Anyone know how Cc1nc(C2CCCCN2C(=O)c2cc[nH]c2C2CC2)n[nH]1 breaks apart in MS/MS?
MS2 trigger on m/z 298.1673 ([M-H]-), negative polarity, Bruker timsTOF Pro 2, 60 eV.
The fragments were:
82.0409 <29%> <C3H4N3->
95.0488 <7%> <C6H7O->
107.0362 <16%> <C4H3N4->
108.0566 <21%> <C5H6N3->
121.0648 <17%>
135.0679 <10%> <C6H7N4->
163.0993 <25%> <C8H11N4->
165.1154 <100%> <C8H13N4->
CCS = 175.3
